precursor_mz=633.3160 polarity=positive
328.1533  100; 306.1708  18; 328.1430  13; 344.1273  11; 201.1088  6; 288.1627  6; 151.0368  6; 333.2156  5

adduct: [2M+Na]+
formula: C17H23NO4
fragments: 151.0368 C6H8NaO3+
name: 4-[3-(4-methoxyphenyl)pyrrolidin-1-yl]-2,2-dimethyl-4-oxobutanoic acid
smiles: COc1ccc(C2CCN(C(=O)CC(C)(C)C(=O)O)C2)cc1
instrument: Bruker timsTOF Pro 2
collision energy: stepped 20/40/60 eV
ccs: 251.6
